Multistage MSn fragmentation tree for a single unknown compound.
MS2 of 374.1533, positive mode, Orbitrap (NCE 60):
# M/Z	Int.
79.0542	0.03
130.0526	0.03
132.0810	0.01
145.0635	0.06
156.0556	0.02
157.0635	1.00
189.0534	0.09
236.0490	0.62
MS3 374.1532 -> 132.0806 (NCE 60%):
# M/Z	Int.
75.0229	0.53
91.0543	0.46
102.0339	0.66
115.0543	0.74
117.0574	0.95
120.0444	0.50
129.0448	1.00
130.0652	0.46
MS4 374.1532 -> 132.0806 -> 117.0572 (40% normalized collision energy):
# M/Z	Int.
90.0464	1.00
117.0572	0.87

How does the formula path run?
C19H24N3O3S+ -(C10H14N2O3S)-> C9H10N+ -(CH3)-> C8H7N+
- Precursor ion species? [M+H]+
- Which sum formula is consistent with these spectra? C19H23N3O3S
- Any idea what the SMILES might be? CS(=O)(=O)c1ccc2ncnc(N3CC4(CCOCC4)C3C3CC3)c2c1
